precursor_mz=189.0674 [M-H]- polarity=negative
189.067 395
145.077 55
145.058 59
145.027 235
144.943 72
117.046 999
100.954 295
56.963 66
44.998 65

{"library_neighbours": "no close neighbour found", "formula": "C10H10N2O2", "fragments": "145.077 C9H9N2-; 117.046 C7H5N2-; 44.998 CHO2-", "smiles": "CC(C(=O)O)n1cnc2ccccc21", "instrument": "Orbitrap ID-X", "collision_energy": "merged NCE 20/30/60"}
